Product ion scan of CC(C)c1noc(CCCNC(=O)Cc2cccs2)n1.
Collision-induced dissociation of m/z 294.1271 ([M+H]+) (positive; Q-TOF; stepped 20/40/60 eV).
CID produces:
**+++ (> 30 %)** 97.011 294.128 170.129 86.060
**++ (5–30 %)** 153.103 125.006 111.056 276.117
